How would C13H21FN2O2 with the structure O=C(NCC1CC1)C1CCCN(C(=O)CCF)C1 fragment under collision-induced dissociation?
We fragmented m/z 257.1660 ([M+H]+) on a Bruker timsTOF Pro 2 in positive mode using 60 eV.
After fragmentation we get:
MINOR, 0-5% | 94.067	110.097
INTERMEDIATE, 5-30% | 82.066
DOMINANT, 30-100% | 84.082	112.076
